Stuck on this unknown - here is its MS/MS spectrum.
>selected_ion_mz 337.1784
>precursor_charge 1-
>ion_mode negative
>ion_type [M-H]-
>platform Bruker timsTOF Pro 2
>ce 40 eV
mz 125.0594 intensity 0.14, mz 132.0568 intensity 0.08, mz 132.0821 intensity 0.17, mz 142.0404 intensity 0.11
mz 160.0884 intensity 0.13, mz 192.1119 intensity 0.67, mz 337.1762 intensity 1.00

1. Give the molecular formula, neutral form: C18H22N6O
2. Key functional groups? methoxy, nitrile, pyridine, pyrrolidine
3. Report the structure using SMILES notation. COCc1n[nH]c(C2CN(c3nc(C#N)ccc3C)CC2C2CC2)n1
